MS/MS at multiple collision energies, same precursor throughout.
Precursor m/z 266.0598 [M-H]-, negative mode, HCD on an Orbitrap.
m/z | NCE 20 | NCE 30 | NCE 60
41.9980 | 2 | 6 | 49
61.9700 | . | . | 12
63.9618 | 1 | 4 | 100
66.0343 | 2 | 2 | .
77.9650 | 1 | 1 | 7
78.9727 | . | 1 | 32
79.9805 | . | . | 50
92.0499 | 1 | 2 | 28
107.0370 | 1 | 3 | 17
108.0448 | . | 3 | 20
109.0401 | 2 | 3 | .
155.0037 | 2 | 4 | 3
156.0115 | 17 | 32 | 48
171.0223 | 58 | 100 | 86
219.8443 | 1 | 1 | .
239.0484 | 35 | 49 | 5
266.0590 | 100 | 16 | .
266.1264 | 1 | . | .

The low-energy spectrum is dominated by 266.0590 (C11H12N3O3S-), the high-energy spectrum by 63.9618 (O2S-).
From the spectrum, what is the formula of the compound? C11H13N3O3S
What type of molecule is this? Benzenesulfonamides
Which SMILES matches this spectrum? Cc1noc(NS(=O)(=O)c2ccc(N)cc2)c1C
Record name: sulfisoxazole
